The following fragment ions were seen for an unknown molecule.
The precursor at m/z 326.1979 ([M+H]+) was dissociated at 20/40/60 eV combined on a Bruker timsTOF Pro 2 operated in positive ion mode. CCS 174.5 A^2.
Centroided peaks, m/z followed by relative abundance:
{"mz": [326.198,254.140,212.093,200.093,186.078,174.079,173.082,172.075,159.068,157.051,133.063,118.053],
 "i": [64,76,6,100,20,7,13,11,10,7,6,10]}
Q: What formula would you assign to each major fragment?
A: 254.140 C14H16N5+; 212.093 C11H10N5+; 200.093 C10H10N5+; 186.078 C9H8N5+; 174.079 C8H8N5+; 159.068 C8H7N4+; 157.051 C8H5N4+; 118.053 C7H6N2+
Q: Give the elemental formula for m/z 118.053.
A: C7H6N2+
Q: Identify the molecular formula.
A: C18H23N5O
Q: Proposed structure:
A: c1cnc(-c2ccnc(N3CCCC(OC4CCC4)CC3)n2)cn1
Q: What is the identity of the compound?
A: 4-cyclobutoxy-1-[4-(pyrazin-2-yl)pyrimidin-2-yl]azepane
